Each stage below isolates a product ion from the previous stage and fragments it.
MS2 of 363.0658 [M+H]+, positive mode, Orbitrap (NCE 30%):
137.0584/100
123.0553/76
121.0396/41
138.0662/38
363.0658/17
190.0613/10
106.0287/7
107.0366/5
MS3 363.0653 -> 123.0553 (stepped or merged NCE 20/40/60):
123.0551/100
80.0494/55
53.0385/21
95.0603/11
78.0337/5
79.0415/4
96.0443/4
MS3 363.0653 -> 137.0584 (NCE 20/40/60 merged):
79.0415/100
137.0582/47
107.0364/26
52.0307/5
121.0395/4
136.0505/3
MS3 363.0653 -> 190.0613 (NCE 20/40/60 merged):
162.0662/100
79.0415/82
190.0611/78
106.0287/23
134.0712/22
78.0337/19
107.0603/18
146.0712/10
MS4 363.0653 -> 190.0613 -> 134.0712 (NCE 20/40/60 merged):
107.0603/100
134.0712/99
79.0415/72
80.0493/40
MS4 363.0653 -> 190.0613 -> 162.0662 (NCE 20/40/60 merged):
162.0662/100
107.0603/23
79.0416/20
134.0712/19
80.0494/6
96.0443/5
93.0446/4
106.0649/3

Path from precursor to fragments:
C16H13ClFN4O3+ -(C10H6ClFN2O2)-> C6H7N2O+
C16H13ClFN4O3+ -(C7H5ClFNO)-> C9H8N3O2+ -(C2O2)-> C7H8N3+
C16H13ClFN4O3+ -(C7H5ClFNO)-> C9H8N3O2+ -(CO)-> C8H8N3O+
Q: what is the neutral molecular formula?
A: C16H12ClFN4O3
Q: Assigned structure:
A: O=C(NNC1CC(=O)N(c2ccc(F)c(Cl)c2)C1=O)c1ccncc1
Q: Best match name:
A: N'-[1-(3-chloro-4-fluorophenyl)-2,5-dioxopyrrolidin-3-yl]pyridine-4-carbohydrazide
